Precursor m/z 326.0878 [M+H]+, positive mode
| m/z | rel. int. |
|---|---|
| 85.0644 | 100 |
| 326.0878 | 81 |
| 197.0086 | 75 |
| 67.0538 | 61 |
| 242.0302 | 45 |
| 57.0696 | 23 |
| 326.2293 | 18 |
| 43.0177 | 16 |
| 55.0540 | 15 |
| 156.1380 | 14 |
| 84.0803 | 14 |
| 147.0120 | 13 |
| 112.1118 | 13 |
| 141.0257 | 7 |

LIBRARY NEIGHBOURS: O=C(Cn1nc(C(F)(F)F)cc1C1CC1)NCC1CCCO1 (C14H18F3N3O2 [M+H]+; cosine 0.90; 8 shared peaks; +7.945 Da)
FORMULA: C12H15ClF3N3O2
FRAGMENTS: 242.0302 C7H8ClF3N3O+, 197.0086 C6H5ClF3N2+, 85.0644 C5H9O+, 84.0803 C5H10N+, 67.0538 C5H7+, 57.0696 C4H9+, 55.0540 C4H7+, 43.0177 C2H3O+
DIAGNOSTIC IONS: 57.0696 = butyl cation
SMILES: Cc1c(Cl)c(C(F)(F)F)nn1CC(=O)NCC1CCCO1
INSTRUMENT: Orbitrap ID-X, MSn scans merged into one pseudo-MS2
COLLISION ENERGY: NCE 20/30/40/60 merged
